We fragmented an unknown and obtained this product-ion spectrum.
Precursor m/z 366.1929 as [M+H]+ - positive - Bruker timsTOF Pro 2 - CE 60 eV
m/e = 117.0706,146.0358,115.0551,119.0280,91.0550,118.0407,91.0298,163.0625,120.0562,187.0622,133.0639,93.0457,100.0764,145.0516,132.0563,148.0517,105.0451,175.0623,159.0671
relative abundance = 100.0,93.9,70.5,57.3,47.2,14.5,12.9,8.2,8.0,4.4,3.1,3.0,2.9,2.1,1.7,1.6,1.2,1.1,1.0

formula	C20H23N5O2
smiles	O=C(NC(Cc1ccccc1)CN1CCOCC1)c1ccc2nncn2c1
